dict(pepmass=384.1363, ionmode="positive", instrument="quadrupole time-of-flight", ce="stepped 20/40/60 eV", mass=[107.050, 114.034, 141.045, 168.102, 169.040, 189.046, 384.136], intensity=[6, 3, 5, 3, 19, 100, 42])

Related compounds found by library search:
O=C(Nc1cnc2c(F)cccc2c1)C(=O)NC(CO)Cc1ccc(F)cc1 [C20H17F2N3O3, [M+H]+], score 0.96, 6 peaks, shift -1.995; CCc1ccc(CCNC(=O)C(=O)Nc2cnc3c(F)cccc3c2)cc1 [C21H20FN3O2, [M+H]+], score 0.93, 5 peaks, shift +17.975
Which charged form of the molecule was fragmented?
[M+H]+
Monoisotopic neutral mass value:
383.1281
Which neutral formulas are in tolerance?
C20H24ClF2NS (+1.1 ppm), C20H18FN3O4 (+2.3 ppm), C28H17NO (-5.2 ppm), C15H27ClNO6P (+6.7 ppm); 120 CHNOPSFCl formulas within 10 ppm
What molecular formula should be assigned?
C20H18FN3O4
Fragment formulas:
189.046 C10H6FN2O+, 169.040 C10H5N2O+, 141.045 C9H5N2+, 107.050 C7H7O+
Substructure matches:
amide, phenol, alcohol, benzene ring, pyridine, aryl fluoride
Which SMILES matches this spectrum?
O=C(Nc1cnc2c(F)cccc2c1)C(=O)NC(CO)Cc1ccc(O)cc1
Record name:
N'-(8-fluoroquinolin-3-yl)-N-[(2R)-1-hydroxy-3-(4-hydroxyphenyl)propan-2-yl]ethanediamide
